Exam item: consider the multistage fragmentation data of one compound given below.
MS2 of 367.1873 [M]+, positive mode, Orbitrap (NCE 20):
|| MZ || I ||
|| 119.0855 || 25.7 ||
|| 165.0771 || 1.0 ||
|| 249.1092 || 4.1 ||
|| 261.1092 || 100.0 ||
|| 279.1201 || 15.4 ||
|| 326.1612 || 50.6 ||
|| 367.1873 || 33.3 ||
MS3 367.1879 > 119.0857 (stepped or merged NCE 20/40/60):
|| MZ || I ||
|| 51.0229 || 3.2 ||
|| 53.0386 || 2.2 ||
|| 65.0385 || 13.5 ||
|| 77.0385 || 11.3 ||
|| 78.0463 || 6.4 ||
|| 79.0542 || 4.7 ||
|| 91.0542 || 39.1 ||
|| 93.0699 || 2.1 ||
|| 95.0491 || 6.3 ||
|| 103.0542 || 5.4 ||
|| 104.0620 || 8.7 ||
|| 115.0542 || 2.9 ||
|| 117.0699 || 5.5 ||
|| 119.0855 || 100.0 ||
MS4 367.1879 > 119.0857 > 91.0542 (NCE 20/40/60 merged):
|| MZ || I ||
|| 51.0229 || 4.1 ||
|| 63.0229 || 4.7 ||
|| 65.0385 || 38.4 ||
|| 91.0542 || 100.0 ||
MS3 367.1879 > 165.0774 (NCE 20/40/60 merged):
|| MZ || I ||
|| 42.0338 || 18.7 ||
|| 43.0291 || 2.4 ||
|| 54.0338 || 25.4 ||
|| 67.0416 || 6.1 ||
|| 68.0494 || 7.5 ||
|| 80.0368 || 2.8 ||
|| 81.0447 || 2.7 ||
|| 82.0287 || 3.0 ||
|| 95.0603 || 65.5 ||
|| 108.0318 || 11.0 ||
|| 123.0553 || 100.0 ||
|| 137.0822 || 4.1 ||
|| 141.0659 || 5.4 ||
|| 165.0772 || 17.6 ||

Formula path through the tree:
C19H23N6O2+ -(C10H12N6O2)-> C9H11+ -(C2H4)-> C7H7+
C19H23N6O2+ -(C12H14N2O)-> C7H9N4O+
Question: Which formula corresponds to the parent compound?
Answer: C19H23N6O2+
Question: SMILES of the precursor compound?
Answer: Cc1ccc(C)c(CN2C(=O)C3C(=NC4=[N+]3C(C)C(C)=NN4)N(C)C2=O)c1
